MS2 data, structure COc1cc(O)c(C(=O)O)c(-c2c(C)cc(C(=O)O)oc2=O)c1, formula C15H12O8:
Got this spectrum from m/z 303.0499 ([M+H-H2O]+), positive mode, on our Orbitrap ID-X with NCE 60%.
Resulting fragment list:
x <- c(231.065, 203.070, 201.055, 188.047, 185.059, 173.060, 170.036, 160.052, 157.065, 145.065, 142.041, 132.057, 115.054)
intensity <- c(39, 100, 38, 19, 28, 26, 61, 60, 30, 26, 19, 29, 46)
